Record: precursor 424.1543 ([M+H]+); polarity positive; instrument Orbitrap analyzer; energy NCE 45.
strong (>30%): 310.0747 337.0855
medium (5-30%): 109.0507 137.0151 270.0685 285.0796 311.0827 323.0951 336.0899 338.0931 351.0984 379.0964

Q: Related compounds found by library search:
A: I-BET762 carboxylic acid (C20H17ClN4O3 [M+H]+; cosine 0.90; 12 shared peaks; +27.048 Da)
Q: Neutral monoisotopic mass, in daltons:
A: 423.1462
Q: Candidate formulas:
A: C13H24F3N3O9 (+1.3 ppm), C14H20F3N7O5 (-1.8 ppm), C22H22ClN5O2 (+1.9 ppm); 88 CHNOPSFCl formulas within 5 ppm
Q: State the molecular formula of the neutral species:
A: C22H22ClN5O2
Q: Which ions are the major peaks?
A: 379.0964 C20H16ClN4O2+; 337.0855 C18H14ClN4O+; 310.0747 C17H13ClN3O+; 285.0796 C16H14ClN2O+; 270.0685 C16H13ClNO+
Q: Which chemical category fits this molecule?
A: 1,4-benzodiazepines
Q: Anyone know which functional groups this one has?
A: amide; methoxy; benzene ring; aryl chloride
Q: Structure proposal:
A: CCNC(=O)CC1N=C(c2ccc(Cl)cc2)c2cc(OC)ccc2-n2c(C)nnc21
